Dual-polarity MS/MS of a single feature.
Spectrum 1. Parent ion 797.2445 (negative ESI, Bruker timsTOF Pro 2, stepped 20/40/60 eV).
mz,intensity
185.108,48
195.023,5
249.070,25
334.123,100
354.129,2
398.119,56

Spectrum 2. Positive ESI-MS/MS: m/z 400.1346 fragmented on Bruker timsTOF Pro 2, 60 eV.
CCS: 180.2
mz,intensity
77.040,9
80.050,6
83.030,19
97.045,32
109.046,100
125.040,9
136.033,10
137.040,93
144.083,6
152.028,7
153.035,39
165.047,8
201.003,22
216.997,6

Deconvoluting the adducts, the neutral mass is 399.1259 from 797.2445 as [2M-H]-; 399.1273 from 400.1346 as [M+H]+.
FORMULA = C17H22FN3O5S
FRAGMENTS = from the [2M-H]- precursor, 334.123 C16H20N3O3S-, 249.070 C12H13N2O2S-
SMILES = Cc1cc(C(=O)O)c(F)c(S(=O)(=O)N2CCC3C(C2)NC(=O)N3C(C)C)c1
